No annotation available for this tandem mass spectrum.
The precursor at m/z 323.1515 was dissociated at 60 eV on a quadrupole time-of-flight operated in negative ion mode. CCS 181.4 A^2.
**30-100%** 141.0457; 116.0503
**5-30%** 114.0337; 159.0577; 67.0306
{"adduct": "[M-H]-", "precursor_ion": "C18H19N4O2-", "fragments": "159.0577 C9H7N2O-; 141.0457 C9H5N2-; 116.0503 C8H6N-; 114.0337 C8H4N-; 67.0306 C3H3N2-", "formula": "C18H20N4O2", "rdbe": "11", "groups": "amide, alcohol, benzene ring, indole, pyrazole", "smiles": "O=C(NC1CC(Cn2cccn2)CC1O)c1cccc2cc[nH]c12"}
